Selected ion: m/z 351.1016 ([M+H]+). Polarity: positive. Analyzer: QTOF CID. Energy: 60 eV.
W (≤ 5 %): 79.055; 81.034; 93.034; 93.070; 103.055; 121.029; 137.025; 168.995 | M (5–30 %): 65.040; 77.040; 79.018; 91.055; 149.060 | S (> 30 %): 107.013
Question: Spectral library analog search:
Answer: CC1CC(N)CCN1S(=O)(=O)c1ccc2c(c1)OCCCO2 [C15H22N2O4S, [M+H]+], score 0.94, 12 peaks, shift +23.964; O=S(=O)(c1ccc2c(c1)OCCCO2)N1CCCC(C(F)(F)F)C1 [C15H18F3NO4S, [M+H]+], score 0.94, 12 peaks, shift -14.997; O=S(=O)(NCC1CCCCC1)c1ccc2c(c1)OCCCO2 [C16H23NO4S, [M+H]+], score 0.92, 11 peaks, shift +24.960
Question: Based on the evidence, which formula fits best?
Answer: C16H18N2O5S
Question: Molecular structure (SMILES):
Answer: Cc1noc(C2CC2)c1NS(=O)(=O)c1ccc2c(c1)OCCCO2
